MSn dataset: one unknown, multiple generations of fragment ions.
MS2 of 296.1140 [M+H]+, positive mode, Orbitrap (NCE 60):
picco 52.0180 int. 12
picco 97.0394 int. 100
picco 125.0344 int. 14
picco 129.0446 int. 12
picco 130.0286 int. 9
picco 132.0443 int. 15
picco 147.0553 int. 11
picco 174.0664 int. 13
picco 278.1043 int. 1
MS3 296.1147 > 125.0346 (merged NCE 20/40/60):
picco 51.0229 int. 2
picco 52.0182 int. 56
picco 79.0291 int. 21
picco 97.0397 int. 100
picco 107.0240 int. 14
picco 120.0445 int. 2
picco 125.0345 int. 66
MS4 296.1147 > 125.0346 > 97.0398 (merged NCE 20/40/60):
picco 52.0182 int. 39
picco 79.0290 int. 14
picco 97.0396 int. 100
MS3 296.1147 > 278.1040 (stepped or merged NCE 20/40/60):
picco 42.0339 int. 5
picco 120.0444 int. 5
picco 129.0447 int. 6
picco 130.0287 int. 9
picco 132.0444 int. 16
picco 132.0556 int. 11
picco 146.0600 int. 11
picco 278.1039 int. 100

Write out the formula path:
C15H14N5O2+ -(H2O)-> C15H12N5O+
1. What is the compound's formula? C15H13N5O2
2. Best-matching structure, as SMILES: CN(Cc1nc(=O)c2ccccc2[nH]1)C(=O)c1cnccn1
